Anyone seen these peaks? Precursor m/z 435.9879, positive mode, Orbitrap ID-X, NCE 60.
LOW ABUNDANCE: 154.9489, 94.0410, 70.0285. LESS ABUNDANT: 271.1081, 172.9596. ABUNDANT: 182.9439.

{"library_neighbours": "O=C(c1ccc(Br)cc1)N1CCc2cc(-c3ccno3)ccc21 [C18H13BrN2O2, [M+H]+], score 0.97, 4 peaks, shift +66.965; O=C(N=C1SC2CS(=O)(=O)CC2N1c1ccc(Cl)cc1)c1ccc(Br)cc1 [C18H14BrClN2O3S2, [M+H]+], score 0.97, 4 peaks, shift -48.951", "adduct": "[M+H]+", "formula": "C18H15BrClN3OS", "fragments": "182.9439 C7H4BrO+", "smiles": "O=C(c1cccc(Br)c1)N1CCN(c2nc3ccc(Cl)cc3s2)CC1"}
